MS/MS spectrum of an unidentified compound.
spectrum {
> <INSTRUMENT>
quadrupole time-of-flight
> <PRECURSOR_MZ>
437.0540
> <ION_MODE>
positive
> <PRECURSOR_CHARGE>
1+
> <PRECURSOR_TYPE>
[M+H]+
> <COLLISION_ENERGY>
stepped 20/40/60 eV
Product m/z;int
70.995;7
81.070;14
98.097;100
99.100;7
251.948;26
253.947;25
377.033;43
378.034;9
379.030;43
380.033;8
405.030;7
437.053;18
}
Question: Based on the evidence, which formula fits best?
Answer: C19H21BrN2O3S
Question: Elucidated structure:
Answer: COC(=O)C1(NC(=O)Cc2csc(-c3cccc(Br)c3)n2)CCCCC1
Question: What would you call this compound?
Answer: methyl 1-{2-[2-(3-bromophenyl)-1,3-thiazol-4-yl]acetamido}cyclohexane-1-carboxylate
